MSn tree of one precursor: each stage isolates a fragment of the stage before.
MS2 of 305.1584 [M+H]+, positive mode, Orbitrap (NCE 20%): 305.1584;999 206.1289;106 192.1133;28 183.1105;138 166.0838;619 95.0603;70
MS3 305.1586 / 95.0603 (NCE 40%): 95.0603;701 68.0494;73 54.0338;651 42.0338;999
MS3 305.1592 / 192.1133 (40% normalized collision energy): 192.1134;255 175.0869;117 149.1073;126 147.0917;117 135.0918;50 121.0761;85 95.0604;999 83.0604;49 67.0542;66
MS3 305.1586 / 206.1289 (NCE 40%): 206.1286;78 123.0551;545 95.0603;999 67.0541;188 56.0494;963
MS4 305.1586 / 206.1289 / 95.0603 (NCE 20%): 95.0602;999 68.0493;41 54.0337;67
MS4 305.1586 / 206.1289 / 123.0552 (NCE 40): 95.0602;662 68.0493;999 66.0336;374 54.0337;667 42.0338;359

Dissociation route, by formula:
C13H20F3N4O+, minus C8H13F3N2O gives C5H7N2+
C13H20F3N4O+, minus C3H6F3N gives C10H14N3O+
C13H20F3N4O+, minus C2H4F3N gives C11H16N3O+, minus C6H9NO gives C5H7N2+
C13H20F3N4O+, minus C2H4F3N gives C11H16N3O+, minus C5H9N gives C6H7N2O+
- Give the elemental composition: C13H19F3N4O
- Which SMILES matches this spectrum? Cn1cc(CC(=O)NC2CCN(CC(F)(F)F)CC2)cn1
- Name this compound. 2-(1-methyl-1H-pyrazol-4-yl)-N-[1-(2,2,2-trifluoroethyl)piperidin-4-yl]acetamide
